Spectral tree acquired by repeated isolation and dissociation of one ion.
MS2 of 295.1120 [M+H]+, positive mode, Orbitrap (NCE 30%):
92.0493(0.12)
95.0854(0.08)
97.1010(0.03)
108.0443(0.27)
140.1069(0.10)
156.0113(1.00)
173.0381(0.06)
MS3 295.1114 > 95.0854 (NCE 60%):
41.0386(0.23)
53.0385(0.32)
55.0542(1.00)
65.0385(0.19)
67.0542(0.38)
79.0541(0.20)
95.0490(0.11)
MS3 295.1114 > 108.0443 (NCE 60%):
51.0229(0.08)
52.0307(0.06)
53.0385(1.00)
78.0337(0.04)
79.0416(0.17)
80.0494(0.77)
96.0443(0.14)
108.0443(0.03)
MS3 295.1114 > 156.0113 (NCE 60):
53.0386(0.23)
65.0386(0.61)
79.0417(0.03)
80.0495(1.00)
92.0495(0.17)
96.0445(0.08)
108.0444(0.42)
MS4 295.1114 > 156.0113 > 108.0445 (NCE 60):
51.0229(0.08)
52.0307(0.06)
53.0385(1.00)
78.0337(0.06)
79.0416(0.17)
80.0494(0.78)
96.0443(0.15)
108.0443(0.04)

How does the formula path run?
C14H19N2O3S+ -(C7H8N2O3S)-> C7H11+
C14H19N2O3S+ -(C8H13NO2S)-> C6H6NO+
C14H19N2O3S+ -(C8H13NO)-> C6H6NO2S+ -(OS)-> C6H6NO+
Q: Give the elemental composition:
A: C14H18N2O3S
Q: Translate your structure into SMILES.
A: O=C(NS(=O)(=O)Cc1cccnc1)C1CCC2CC2C1
